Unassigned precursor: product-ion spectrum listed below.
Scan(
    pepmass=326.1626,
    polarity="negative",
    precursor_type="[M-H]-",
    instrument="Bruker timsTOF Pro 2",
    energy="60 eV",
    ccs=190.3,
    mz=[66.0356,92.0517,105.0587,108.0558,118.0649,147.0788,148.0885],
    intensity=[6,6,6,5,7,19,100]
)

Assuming [M-H]-, subtracting the adduct gives 326.1626 + 1.0073 = 327.1699 Da for the neutral.
30 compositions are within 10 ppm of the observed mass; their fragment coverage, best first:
C17H21N5O2 +1.1 ppm, 100%
C12H22ClN9 +3.7 ppm, 100%
C15H20F3N5 +8.5 ppm, 100%
Fragment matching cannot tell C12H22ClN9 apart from C17H21N5O2; the correct formula is C17H21N5O2 (+1.1 ppm, RDBE 10).
MS2 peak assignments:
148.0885 C8H10N3-, loss of C9H10N2O2
108.0558 C5H6N3-, loss of C12H14N2O2
92.0517 C6H6N-, loss of C11H14N4O2
66.0356 C4H4N-, loss of C13H16N4O2
Structural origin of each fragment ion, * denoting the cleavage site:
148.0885 *CCC(*)c1nc(C2CC2)n[nH]1
108.0558 *c1nc(C2CC2)n[nH]1
92.0517 *c1cccnc1C
Compound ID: N-{[(2R,5S)-5-(3-cyclopropyl-1H-1,2,4-triazol-5-yl)oxolan-2-yl]methyl}-2-methylpyridine-3-carboxamide; molecular formula C17H21N5O2; SMILES Cc1ncccc1C(=O)NCC1CCC(c2nc(C3CC3)n[nH]2)O1
